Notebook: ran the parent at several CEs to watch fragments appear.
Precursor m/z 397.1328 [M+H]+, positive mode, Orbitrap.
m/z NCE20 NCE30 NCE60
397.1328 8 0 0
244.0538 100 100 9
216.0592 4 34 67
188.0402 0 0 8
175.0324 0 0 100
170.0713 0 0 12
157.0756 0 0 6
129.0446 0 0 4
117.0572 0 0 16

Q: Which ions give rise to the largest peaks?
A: 244.0538 C12H10N3OS+; 216.0592 C11H10N3S+; 170.0713 C10H8N3+; 117.0572 C8H7N+
Q: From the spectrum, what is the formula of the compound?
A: C20H20N4O3S
Q: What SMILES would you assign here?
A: COc1ccc(NC(=O)CSc2cc(-c3ccccn3)nc(C)n2)cc1OC
